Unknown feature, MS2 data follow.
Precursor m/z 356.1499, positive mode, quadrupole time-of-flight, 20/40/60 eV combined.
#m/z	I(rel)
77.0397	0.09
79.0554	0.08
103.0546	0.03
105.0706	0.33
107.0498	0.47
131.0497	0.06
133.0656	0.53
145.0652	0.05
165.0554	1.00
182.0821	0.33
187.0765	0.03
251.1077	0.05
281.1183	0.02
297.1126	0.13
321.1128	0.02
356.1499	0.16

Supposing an [M+H]+ ion, M works out to 356.1499 - 1.0073 = 355.1426 Da.
The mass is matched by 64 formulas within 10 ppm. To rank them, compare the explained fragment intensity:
C13H21N7O3S -0.1 ppm, 100%
C14H22N5O4P +4.7 ppm, 100%
C20H21NO5 +1.8 ppm, 99%
Equal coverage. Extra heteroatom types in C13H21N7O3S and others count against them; C20H21NO5 stands (+1.8 ppm, RDBE 11).
Peak-by-peak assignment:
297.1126 C18H17O4+, loss of C2H5NO
182.0821 C9H12NO3+, loss of C11H10O2
165.0554 C9H9O3+, loss of C11H13NO2
133.0656 C9H9O+, loss of C11H13NO4
131.0497 C9H7O+, loss of C11H15NO4
107.0498 C7H7O+, loss of C13H15NO4
105.0706 C8H9+, loss of C12H13NO5
79.0554 C6H7+, loss of C14H15NO5
77.0397 C6H5+, loss of C14H17NO5; phenyl
Each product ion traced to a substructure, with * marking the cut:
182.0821 *NCc1cccc(OCC(=O)O)c1
165.0554 *Cc1cccc(OCC(=O)O)c1
133.0656 *C1CCOc2ccccc21
131.0497 *C1CCOc2ccccc21
Pretty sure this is O=C(O)COc1cccc(CNC(=O)CC2CCOc3ccccc32)c1 - formula checks out as C20H21NO5.
